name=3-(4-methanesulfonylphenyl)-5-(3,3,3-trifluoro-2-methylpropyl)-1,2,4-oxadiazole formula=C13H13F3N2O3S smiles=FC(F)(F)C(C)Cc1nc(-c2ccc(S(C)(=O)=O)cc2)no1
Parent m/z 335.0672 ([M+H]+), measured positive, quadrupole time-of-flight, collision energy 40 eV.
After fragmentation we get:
91.0361 | 100 <C4H5F2+>
106.0522 | 2
118.0527 | 41 <C7H6N2+>
149.0237 | 12
197.0383 | 11 <C8H9N2O2S+>
